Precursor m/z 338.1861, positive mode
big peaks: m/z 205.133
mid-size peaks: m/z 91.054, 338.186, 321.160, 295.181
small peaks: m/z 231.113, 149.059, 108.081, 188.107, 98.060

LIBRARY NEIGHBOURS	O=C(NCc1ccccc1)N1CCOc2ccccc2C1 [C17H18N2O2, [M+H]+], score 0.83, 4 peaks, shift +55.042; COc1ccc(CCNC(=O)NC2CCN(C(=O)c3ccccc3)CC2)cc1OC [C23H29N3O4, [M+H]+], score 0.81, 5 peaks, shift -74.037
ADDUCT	[M+H]+
FORMULA	C20H23N3O2
GROUPS	lactam, urea, benzene ring
SMILES	Cc1ccc(N2CC(CNC(=O)NCc3ccccc3)CC2=O)cc1
INSTRUMENT	Orbitrap ID-X
COLLISION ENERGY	20% (normalized)
